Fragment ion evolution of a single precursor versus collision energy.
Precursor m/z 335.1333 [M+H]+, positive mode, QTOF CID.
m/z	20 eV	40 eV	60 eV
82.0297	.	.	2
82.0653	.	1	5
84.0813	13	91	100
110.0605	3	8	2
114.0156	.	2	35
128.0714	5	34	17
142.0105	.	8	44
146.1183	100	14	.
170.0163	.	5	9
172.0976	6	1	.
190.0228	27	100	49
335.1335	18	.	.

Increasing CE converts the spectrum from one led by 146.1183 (C7H16NO2+) to one led by 84.0813 (C5H10N+).
fragments: 190.0228 C6H3F3N3O+, 146.1183 C7H16NO2+, 128.0714 C6H10NO2+, 84.0813 C5H10N+
formula: C13H17F3N4O3
smiles: O=C(Nc1ccc(C(F)(F)F)nn1)N1CCCC(OCCO)C1
